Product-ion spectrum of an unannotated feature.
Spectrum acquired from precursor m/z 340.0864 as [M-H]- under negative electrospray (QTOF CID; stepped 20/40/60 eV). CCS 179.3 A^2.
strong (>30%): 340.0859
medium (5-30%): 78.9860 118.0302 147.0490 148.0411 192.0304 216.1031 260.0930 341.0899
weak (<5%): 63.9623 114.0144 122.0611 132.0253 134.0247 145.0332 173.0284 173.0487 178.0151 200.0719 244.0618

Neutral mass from [M-H]-: 340.0864 + 1.0073 = 341.0937 Da.
The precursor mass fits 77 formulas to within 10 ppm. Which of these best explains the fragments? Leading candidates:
C13H13F2N5O4 +0.3 ppm, 84%
C15H19NO6S +1.1 ppm, 94%
C14H17FN3O4P -1.2 ppm, 83%
The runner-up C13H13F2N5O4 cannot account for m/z 78.9860, which C15H19NO6S explains as CH3O2S-.
Top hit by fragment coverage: C15H19NO6S [+1.1 ppm, RDBE 7]
Formulas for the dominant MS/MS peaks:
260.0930 C14H14NO4-, loss of CH4O2S
192.0304 C9H6NO4-, loss of C6H12O2S
148.0411 C8H6NO2-, loss of C7H12O4S
147.0490 C6H11O2S-, loss of C9H7NO4
78.9860 CH3O2S-, loss of C14H15NO4
Product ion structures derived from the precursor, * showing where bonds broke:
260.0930 *C1(C(=O)Nc2ccc(C(=O)O)c(OC)c2)CCCC1
192.0304 *C(=O)Nc1ccc(C(=O)O)c(OC)c1
147.0490 *C1(S(C)(=O)=O)CCCC1
78.9860 *S(C)(=O)=O
Answer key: 4-(1-methanesulfonylcyclopentaneamido)-2-methoxybenzoic acid (C15H19NO6S); SMILES COc1cc(NC(=O)C2(S(C)(=O)=O)CCCC2)ccc1C(=O)O
